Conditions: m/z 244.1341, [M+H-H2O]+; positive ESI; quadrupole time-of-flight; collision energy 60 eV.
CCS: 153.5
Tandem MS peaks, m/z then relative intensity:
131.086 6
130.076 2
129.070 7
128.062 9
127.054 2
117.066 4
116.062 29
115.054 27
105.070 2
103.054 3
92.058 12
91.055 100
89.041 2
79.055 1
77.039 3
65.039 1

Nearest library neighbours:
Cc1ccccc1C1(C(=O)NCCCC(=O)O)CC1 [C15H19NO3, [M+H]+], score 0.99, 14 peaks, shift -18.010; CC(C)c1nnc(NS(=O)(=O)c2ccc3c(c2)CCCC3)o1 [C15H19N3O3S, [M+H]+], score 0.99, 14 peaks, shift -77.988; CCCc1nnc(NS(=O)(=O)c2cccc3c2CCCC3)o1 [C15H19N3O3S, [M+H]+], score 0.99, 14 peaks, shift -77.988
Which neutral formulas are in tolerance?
C8H19N7OS (+0.8 ppm), C15H19NO3 (+3.4 ppm), C10H19F4NO2 (+8.4 ppm), C8H16FN7O2 (+9.3 ppm), C12H23NO3S (-9.5 ppm); 10 CHNOPSFCl formulas within 10 ppm
Which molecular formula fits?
C15H19NO3
Fragmentation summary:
131.086 C10H11+, 129.070 C10H9+, 128.062 C10H8+, 116.062 C9H8+, 115.054 C9H7+, 103.054 C8H7+, 91.055 C7H7+
Any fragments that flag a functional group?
77.039 = phenyl
Name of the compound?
N-(1-phenylcyclobutyl)-1,4-dioxane-2-carboxamide
What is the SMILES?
O=C(NC1(c2ccccc2)CCC1)C1COCCO1
